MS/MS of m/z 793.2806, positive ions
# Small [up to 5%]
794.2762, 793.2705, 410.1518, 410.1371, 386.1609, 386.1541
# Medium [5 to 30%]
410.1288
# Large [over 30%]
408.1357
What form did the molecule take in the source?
[2M+Na]+
Identify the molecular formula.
C20H23N3O3S
MS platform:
Bruker timsTOF Pro 2
Energy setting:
20 eV
CCS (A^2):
286.9
